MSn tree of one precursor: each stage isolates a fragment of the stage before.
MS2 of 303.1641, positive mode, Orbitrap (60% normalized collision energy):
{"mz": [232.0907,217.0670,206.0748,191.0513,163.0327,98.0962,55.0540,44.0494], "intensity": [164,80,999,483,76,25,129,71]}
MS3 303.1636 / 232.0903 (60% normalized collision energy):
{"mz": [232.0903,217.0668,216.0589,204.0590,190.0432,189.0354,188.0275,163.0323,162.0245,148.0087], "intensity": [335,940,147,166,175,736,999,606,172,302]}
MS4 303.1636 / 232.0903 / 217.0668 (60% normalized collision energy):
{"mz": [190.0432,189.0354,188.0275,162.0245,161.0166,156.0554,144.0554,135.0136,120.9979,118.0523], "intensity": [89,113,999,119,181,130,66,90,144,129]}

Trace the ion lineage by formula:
C16H23N4S+, minus C4H9N gives C12H14N3S+, minus CH3 gives C11H11N3S+
adduct	[M+H]+
formula	C16H22N4S
smiles	C1CCC1N1CCN(c2ncnc3sc(CC)cc23)CC1
